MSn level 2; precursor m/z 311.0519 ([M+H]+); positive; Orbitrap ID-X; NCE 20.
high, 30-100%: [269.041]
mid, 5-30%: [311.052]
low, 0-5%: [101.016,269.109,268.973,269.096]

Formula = C13H14N2O3S2
Precursor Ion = C13H15N2O3S2+
Groups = sulfone; aniline nitrogen; thioether; benzene ring
Smiles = CC(=O)N=C1SC2CS(=O)(=O)CC2N1c1ccccc1
Name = N-(5,5-dioxido-3-phenyltetrahydrothieno[3,4-d][1,3]thiazol-2(3H)-ylidene)acetamide
